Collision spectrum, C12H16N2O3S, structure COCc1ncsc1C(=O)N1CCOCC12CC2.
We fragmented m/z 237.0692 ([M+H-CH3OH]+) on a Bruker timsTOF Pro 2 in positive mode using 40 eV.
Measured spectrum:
77.040 11
80.050 12
98.010 15
98.058 11
110.007 24
112.074 14
126.001 100
Ion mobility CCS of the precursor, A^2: 145.6
